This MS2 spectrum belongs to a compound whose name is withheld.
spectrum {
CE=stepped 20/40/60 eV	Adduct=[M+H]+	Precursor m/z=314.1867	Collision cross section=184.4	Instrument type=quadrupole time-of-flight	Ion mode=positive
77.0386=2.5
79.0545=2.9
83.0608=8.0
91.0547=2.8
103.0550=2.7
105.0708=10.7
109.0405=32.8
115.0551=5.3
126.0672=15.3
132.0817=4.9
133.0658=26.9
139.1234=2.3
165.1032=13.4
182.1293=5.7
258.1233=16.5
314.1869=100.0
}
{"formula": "C18H23N3O2", "smiles": "Cc1c(C(=O)NC2c3ccccc3CC2O)cnn1CC(C)C"}
